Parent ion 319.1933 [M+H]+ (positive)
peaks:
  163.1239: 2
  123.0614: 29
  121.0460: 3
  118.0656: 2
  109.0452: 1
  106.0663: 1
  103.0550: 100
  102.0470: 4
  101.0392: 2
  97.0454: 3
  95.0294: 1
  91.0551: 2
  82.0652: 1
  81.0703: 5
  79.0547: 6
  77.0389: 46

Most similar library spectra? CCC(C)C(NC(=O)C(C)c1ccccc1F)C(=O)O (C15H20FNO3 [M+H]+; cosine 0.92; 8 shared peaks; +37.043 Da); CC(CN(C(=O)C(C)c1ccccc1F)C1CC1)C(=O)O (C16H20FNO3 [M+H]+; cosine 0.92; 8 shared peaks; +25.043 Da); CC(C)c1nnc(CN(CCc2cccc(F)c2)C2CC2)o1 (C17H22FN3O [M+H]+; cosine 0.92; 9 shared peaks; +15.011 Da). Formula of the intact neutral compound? C17H23FN4O. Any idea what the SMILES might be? OCc1cn(C2CCCCC2NCCc2ccccc2F)nn1. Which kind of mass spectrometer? Bruker timsTOF Pro 2. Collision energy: 60 eV. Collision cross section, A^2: 176.3.
